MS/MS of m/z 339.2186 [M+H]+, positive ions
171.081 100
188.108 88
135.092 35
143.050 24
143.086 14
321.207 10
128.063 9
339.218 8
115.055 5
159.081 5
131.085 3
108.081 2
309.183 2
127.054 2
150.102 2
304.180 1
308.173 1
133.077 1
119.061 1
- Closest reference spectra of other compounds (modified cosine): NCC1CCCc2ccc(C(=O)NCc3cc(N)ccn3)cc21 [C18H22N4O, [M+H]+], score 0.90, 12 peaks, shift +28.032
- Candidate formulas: C20H26N4O (+2.0 ppm), C12H30N6O3S (+3.9 ppm), C14H31ClN4O3 (+8.4 ppm); 25 CHNOPSFCl formulas within 10 ppm
- Based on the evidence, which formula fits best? C20H26N4O
- Elucidated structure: CN(C)c1ccnc(CNC(=O)c2ccc3c(c2)C(CN)CCC3)c1
- Which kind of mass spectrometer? Bruker timsTOF Pro 2
- Collision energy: 40 eV
- Collision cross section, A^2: 193.2
